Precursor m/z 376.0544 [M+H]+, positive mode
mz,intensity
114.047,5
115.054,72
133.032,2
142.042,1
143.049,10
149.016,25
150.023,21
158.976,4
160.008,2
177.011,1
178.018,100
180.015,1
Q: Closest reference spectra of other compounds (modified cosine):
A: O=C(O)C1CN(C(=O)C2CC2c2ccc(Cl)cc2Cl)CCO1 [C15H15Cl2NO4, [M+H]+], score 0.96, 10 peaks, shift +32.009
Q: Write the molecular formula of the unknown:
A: C16H19Cl2NO3S
Q: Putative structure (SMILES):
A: CN(C(=O)C1CC1c1ccc(Cl)c(Cl)c1)C1CCS(=O)(=O)CC1
Q: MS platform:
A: Bruker timsTOF Pro 2
Q: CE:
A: 60 eV
Q: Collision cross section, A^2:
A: 192.4
